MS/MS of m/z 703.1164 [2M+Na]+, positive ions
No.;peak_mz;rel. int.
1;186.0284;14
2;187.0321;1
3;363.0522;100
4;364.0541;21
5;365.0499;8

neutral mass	340.0630
formula	C16H12N4O3S
fragments	363.0522 C16H12N4NaO3S+
instrument	Bruker timsTOF Pro 2
collision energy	20/40/60 eV combined
ccs	249.7
